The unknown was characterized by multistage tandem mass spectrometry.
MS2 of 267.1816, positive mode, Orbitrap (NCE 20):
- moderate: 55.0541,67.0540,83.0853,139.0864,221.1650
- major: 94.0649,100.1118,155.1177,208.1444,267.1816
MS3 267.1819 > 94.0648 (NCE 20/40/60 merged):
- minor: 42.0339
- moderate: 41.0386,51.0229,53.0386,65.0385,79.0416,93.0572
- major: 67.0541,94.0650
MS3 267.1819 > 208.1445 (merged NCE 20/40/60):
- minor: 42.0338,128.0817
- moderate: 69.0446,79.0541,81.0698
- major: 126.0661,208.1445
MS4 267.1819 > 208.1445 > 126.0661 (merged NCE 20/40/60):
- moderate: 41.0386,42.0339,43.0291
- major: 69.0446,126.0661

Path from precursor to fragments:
C13H23N4O2+ -(C7H15N3O2)-> C6H8N+
Question: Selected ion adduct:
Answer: [M+H]+
Question: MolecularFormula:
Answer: C13H22N4O2
Question: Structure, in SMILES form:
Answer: CC(C)CC(O)CNC(=O)Cn1cc(C2CC2)nn1
